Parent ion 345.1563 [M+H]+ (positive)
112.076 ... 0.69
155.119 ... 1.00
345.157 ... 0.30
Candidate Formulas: C16H28Cl2F2O (+1.4 ppm), C17H20N4O4 (+1.7 ppm), C13H28O8S (-4.3 ppm), C10H17FN10O3 (+6.1 ppm), C14H30ClFN2S2 (-9.5 ppm); 61 CHNOPSFCl formulas within 10 ppm
Formula: C17H20N4O4
Fragments: 155.119 C8H15N2O+, 112.076 C6H10NO+
Groups: lactam, tertiary amine, benzene ring
Smiles: CN(CCN1CCCC1=O)Cc1nc(-c2ccc3c(c2)OCO3)no1
Name: 1-[2-({[3-(1,3-dioxaindan-5-yl)-1,2,4-oxadiazol-5-yl]methyl}(methyl)amino)ethyl]pyrrolidin-2-one
Instrument: Bruker timsTOF Pro 2
Collision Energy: 20 eV
